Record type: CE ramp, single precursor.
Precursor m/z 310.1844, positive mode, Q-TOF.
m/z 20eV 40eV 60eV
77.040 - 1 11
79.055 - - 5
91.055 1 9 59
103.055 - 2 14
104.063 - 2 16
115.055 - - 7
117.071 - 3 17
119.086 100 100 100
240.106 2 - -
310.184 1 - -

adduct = [M+H]+
formula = C17H27NO2S
name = 2-[(2,5-dimethylphenyl)methanesulfinyl]-N-(2-methylbutan-2-yl)propanamide
smiles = CCC(C)(C)NC(=O)C(C)S(=O)Cc1cc(C)ccc1C
